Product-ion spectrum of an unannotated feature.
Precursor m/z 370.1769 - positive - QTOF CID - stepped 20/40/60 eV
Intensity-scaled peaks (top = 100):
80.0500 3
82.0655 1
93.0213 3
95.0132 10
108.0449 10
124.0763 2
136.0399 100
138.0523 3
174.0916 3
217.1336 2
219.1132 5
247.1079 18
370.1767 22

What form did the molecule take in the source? [M+H]+
neutral_monoisotopic_mass: 369.1689
Assign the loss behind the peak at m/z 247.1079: C7H9NO
So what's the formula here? C20H23N3O4
Assigned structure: O(C)c1ccccc1NC(=O)C1CCN(C(=O)c2ccc(OC)nc2)CC1
